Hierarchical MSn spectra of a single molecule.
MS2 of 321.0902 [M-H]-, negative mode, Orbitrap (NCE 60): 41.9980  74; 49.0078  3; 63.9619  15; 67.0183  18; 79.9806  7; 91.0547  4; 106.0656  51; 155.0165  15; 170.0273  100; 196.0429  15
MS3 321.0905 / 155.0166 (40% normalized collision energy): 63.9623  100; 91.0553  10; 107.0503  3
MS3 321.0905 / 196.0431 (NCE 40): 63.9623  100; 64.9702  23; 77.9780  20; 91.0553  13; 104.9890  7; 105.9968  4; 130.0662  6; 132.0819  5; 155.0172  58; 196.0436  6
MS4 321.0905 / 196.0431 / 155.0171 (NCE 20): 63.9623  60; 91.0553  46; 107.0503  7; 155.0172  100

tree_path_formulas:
C15H17N2O4S-, minus C8H10N2O2 gives C7H7O2S-
C15H17N2O4S-, minus C6H7NO2 gives C9H10NO2S-, minus C2H3N gives C7H7O2S-
{"formula": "C15H18N2O4S", "smiles": "c1(S(=O)(=O)NCCCNC(=O)c2ccco2)ccc(C)cc1"}
